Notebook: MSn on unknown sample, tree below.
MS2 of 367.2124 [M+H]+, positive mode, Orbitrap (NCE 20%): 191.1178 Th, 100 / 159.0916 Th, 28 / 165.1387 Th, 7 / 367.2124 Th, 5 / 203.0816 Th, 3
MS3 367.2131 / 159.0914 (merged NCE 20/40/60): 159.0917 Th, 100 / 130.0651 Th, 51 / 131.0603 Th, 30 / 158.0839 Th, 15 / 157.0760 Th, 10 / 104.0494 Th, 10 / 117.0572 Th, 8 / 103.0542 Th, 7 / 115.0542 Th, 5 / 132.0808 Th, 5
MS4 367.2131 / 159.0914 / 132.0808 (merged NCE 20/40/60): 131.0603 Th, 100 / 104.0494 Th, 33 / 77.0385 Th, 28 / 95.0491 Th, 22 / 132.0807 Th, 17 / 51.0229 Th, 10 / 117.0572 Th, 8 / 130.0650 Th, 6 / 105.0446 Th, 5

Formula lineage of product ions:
C21H27N4O2+, minus C11H16N2O2 gives C10H11N2+, minus CHN gives C9H10N+
Q: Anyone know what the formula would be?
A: C21H26N4O2
Q: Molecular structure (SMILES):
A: Cn1cc(C(=O)NCCC2C(=O)Nc3ccccc32)c(C2CCCCC2)n1
